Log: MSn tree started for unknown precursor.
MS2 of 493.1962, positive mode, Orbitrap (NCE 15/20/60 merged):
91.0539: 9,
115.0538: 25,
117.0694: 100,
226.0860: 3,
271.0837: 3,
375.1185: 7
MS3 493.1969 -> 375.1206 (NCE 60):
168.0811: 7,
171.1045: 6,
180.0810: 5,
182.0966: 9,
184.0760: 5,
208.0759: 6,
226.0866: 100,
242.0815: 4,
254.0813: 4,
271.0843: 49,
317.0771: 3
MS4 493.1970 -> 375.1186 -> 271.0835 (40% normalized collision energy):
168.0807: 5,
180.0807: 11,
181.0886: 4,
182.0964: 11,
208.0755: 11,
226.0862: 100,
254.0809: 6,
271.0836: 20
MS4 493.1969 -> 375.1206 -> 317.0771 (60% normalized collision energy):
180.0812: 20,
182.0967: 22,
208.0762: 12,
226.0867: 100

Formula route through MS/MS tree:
C27H29N2O7+ -(C9H10)-> C18H19N2O7+ -(C3H6NO3)-> C15H13NO4+
C27H29N2O7+ -(C9H10)-> C18H19N2O7+ -(C3H6O)-> C15H13N2O6+
Q: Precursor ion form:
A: [M+H]+
Q: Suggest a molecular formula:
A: C27H28N2O7
Q: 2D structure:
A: COCCOC(=O)C1=C(C)NC(C)=C(C(=O)OCC=Cc2ccccc2)C1c1cccc([N+](=O)[O-])c1
Q: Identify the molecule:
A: cilnidipine
